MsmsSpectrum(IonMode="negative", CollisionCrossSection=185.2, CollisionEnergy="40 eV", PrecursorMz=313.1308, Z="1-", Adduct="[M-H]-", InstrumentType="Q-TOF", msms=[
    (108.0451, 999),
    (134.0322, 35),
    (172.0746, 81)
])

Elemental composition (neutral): C16H18N4O3
Assigned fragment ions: 108.0451 C6H6NO-
Deduced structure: Cn1cc(N2CC(C(=O)Nc3ccccc3O)CCC2=O)cn1
Which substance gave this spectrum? N-(2-hydroxyphenyl)-1-(1-methyl-1H-pyrazol-4-yl)-6-oxopiperidine-3-carboxamide
